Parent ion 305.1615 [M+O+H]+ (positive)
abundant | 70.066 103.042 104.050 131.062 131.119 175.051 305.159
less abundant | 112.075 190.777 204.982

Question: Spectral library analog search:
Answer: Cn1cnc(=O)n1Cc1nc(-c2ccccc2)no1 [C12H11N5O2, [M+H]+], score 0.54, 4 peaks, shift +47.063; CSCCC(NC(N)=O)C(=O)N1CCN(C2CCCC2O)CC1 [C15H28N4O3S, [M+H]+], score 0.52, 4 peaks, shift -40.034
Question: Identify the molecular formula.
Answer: C15H20N4O2
Question: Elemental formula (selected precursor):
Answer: C15H21N4O3+
Question: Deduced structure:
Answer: CN1CCOC(CNC(=O)Cc2cnn3ccccc23)C1
Question: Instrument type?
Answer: Bruker timsTOF Pro 2
Question: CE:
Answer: 20/60 eV combined
Question: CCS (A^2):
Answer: 161.4
